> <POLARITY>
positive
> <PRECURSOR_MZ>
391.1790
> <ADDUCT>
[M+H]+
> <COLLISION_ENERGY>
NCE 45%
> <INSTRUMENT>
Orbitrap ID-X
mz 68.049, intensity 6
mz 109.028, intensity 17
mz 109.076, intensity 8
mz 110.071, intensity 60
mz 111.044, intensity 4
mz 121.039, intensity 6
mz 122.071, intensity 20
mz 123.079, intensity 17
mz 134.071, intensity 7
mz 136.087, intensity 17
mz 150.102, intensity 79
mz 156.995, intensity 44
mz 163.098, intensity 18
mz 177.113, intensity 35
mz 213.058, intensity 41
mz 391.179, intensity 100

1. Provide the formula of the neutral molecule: C19H26N4O3S
2. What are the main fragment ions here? 156.995 C6H5O3S+, 150.102 C8H12N3+, 110.071 C5H8N3+
3. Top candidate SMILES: CCCCOc1ccc(S(=O)(=O)N2CCN(c3ncncc3C)CC2)cc1
